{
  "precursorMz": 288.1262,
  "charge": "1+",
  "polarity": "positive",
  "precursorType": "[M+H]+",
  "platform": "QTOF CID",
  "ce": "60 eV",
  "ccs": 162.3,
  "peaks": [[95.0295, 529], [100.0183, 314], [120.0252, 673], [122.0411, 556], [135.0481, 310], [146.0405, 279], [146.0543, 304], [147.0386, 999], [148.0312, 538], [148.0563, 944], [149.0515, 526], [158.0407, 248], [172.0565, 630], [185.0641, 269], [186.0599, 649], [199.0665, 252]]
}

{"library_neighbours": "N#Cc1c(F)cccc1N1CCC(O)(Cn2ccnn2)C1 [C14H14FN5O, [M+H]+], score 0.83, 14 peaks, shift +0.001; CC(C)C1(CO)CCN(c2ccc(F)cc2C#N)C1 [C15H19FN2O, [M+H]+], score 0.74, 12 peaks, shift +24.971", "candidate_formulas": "C16H18ClN3 (0.0 ppm), C11H15F2N5O2 (-1.6 ppm), C14H14FN5O (+2.4 ppm), C9H17N7O2S (+8.6 ppm); 28 CHNOPSFCl formulas within 10 ppm", "formula": "C14H14FN5O", "rdbe": "10", "groups": "alcohol, aniline nitrogen, nitrile, benzene ring, pyrrolidine, aryl fluoride", "smiles": "c1(F)ccc(N2CCC(O)(Cn3ccnn3)C2)c(C#N)c1"}
